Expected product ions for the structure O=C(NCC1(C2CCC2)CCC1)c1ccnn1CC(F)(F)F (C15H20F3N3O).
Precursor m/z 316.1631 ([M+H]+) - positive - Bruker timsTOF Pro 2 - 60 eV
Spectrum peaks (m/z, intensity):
174.048 / 12% (C6H6F2N3O+)
157.021 / 85% (C6H3F2N2O+)
151.048 / 29% (C5H6F3N2+)
131.042 / 100%
129.026 / 10% (C5H3F2N2+)
127.030 / 25%
104.031 / 40%
95.024 / 17% (C4H3N2O+)
84.024 / 10%
81.045 / 82% (C4H5N2+)
79.054 / 13% (C6H7+)
77.020 / 8%
CCS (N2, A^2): 174.8
